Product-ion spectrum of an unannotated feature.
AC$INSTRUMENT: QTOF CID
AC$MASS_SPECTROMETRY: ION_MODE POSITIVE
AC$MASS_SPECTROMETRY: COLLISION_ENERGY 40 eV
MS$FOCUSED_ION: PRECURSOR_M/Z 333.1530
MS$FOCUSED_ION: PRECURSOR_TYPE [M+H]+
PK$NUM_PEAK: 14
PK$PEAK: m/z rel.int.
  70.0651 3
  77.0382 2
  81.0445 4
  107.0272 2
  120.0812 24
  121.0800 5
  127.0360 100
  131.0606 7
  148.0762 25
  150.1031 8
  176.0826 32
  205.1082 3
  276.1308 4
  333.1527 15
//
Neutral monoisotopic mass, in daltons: 332.1449
Main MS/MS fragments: 176.0826 C9H10N3O+; 148.0762 C9H10NO+; 127.0360 C7H5F2+
Q: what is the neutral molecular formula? C17H18F2N4O
Count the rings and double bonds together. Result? 10
Best-matching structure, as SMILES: c1(C(=O)N(C)Cc2ccc(F)c(F)c2)ccc(N2CCCC2)nn1
